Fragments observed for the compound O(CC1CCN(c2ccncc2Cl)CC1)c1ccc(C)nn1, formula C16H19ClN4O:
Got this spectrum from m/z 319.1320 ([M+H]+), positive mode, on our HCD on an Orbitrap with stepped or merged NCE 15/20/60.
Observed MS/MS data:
mass=69.0698, height=15 <C5H9+>
mass=111.0553, height=2 <C5H7N2O+>
mass=139.0059, height=6 <C6H4ClN2+>
mass=141.0215, height=16 <C6H6ClN2+>
mass=155.0371, height=9 <C7H8ClN2+>
mass=167.0372, height=4 <C8H8ClN2+>
mass=180.0452, height=2
mass=181.0530, height=3 <C9H10ClN2+>
mass=209.0842, height=100 <C11H14ClN2+>
mass=319.1322, height=3 <C16H20ClN4O+>
